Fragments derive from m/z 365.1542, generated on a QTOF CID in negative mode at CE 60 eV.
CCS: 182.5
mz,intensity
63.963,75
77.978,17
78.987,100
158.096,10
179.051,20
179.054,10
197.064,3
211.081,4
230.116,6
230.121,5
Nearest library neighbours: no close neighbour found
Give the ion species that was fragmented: [M-H]-
Candidate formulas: C18H26N2O4S (+0.4 ppm), C11H26N8O2S2 (-1.5 ppm), C10H25ClF2N6O4 (+5.7 ppm); 74 CHNOPSFCl formulas within 10 ppm
Based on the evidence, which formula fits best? C18H26N2O4S
Fragment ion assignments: 78.987 CH3O2S-; 77.978 CH2O2S-; 63.963 O2S-
What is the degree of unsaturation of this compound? 7
functional_groups: amide, sulfone, benzene ring, pyrrolidine
Output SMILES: Cc1cc(C)c(C)c(S(=O)(=O)CC(=O)NCC(=O)N2CCCC2)c1C
Putative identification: N-[2-oxo-2-(pyrrolidin-1-yl)ethyl]-2-(2,3,5,6-tetramethylbenzenesulfonyl)acetamide
